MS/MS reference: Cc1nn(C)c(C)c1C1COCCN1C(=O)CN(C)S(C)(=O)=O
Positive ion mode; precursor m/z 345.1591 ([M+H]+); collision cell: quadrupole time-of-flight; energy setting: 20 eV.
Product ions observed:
345.160  100
235.075  61
193.065  18
122.028  16
111.092  9
153.103  8
192.033  2
